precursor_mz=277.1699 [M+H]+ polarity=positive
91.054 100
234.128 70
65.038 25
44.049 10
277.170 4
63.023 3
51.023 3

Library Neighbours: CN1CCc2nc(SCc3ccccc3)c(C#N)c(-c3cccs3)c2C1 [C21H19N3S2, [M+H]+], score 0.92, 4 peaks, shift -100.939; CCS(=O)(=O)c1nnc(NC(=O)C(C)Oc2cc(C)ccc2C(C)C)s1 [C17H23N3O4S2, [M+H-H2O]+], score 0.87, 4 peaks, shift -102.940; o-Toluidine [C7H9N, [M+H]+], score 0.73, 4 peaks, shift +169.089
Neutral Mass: 276.1626
Candidate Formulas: C19H20N2 (-0.1 ppm), C11H21F5N2 (+0.5 ppm), C11H24N4O2S (+2.3 ppm), C6H19F3N8O (-2.8 ppm), C16H21FN2O (-4.2 ppm); 6 CHNOPSFCl formulas within 5 ppm
Formula: C19H20N2
Rdbe: 11
Class: Indoles and derivatives / N-alkylindoles
Name: Mebhydrolin
Smiles: CN1CCc2c(c3ccccc3n2Cc2ccccc2)C1
Instrument: Orbitrap ID-X, MSn scans merged into one pseudo-MS2
Collision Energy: stepped or merged NCE 15/20/40/60
